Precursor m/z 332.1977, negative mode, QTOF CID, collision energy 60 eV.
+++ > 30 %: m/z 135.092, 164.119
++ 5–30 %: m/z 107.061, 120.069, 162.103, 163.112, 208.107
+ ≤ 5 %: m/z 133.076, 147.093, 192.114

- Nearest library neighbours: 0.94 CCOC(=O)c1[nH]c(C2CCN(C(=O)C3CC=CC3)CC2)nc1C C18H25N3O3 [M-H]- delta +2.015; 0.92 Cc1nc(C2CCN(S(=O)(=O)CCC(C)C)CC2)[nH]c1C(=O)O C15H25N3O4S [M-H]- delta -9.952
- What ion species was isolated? [M-H]-
- Best-fit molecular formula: C18H27N3O3
- Formula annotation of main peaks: 164.119 C9H14N3-; 163.112 C11H15O-; 162.103 C9H12N3-; 147.093 C9H11N2-; 135.092 C8H11N2-; 133.076 C8H9N2-; 120.069 C7H8N2-; 107.061 C6H7N2-
- What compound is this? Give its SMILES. CCOC(=O)c1[nH]c(C2CCN(C(=O)C3CC3(C)C)CC2)nc1C
